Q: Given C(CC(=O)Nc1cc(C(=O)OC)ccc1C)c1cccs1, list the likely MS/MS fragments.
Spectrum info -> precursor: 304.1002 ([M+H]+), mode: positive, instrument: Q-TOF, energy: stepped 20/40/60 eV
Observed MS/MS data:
77.039 3 C6H5+
79.055 2
97.011 95 C5H5S+
99.007 5
106.066 9 C7H8N+
107.073 6 C7H9N+
111.027 6 C6H7S+
134.060 8 C8H8NO+
166.085 18 C9H12NO2+
167.083 7
168.082 11
182.097 4
183.105 8
187.045 2
202.069 2 C12H12NS+
272.075 100 C15H14NO2S+
304.101 4 C16H18NO3S+
CCS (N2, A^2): 170.8
